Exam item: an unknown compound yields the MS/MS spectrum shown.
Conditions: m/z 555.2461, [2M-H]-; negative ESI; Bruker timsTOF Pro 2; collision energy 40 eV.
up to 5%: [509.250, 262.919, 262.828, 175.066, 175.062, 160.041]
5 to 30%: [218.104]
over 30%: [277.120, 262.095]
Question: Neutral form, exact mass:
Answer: 278.1267
Question: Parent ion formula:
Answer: C28H35N4O8-
Question: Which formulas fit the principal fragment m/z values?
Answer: 277.120 C14H17N2O4-, 160.041 C9H6NO2-
Question: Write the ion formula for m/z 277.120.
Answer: C14H17N2O4-
Question: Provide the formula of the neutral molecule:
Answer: C14H18N2O4
Question: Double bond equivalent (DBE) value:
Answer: 7
Question: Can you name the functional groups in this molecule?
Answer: amide; lactam; phenol; methoxy; benzene ring
Question: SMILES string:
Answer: COc1ccc(O)cc1C(=O)N1CCCNC(=O)C1C
